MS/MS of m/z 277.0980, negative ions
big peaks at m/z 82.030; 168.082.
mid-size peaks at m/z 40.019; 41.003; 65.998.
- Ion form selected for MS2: [M-H]-
- Neutral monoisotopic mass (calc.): 278.1055
- Candidate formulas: C17H14N2O2 (-0.9 ppm), C9H18N4O4S (+1.4 ppm), C10H19F4O2P (-2.2 ppm), C11H20Cl2N4 (-4.4 ppm); 15 CHNOPSFCl formulas within 5 ppm
- Predicted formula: C17H14N2O2
- Note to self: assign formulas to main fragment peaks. 168.082 C12H10N-; 82.030 C4H4NO-; 65.998 C3NO-
- Ontology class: Benzenoids > Benzene and substituted derivatives > Biphenyls and derivatives
- Identify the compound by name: hDHODH-IN-1
- Structure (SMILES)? C(C#N)(C(=O)Nc1ccc(-c2ccccc2)cc1)=C(C)O
- Instrument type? Orbitrap ID-X
- Collision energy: NCE 60%
